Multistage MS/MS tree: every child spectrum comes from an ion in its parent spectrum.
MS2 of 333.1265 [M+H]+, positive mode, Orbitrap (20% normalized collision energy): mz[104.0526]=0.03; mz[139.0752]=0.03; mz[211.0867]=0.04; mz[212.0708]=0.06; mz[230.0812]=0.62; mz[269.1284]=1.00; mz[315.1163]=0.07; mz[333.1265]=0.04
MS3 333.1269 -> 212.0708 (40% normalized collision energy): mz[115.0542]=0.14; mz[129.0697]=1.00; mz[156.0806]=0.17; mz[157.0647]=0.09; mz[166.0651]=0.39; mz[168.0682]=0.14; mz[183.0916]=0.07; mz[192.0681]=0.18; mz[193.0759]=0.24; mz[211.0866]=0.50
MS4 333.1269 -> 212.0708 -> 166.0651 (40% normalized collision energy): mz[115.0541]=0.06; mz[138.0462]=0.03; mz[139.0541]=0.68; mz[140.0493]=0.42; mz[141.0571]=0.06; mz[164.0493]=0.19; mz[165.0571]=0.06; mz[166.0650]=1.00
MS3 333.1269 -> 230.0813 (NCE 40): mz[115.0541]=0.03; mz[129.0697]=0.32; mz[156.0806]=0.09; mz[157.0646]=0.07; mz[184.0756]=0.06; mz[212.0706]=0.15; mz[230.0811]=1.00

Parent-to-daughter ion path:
C17H21N2O3S+ -(C4H11NOS)-> C13H10NO2+ -(CH2O2)-> C12H8N+
1. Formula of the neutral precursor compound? C17H20N2O3S
2. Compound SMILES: Cc1[nH]c(=O)c(C(=O)NC(C)C[S+](C)[O-])cc1-c1ccccc1
